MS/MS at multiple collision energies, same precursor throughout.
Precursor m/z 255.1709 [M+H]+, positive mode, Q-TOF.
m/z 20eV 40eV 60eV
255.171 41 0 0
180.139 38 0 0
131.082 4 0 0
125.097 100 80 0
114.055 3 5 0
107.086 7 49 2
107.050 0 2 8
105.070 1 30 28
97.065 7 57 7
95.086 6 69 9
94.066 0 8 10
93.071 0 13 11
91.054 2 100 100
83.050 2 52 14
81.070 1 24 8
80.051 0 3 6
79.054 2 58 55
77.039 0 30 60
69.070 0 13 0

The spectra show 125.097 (C8H13O+) as the strongest signal at low energy, with 91.054 (C7H7+) taking its place at high energy.
Fragments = 180.139 C11H18NO+, 125.097 C8H13O+, 107.086 C8H11+, 105.070 C8H9+, 97.065 C6H9O+, 95.086 C7H11+, 94.066 C6H8N+, 93.071 C7H9+
Formula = C13H22N2O3
Smiles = N1(C(=O)OC)CC(NC2C3CCOC3C2(C)C)C1
